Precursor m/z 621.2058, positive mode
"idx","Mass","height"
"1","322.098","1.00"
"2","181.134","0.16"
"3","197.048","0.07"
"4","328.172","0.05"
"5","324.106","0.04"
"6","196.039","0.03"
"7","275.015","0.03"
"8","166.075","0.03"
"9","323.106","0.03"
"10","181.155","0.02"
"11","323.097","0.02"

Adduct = [2M+Na]+
Formula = C13H15F2N3O3
Smiles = CCN(C(=O)c1ccc(OC(F)F)nc1)C1CCNC1=O
Instrument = Bruker timsTOF Pro 2
Collision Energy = 60 eV
Ccs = 287.5
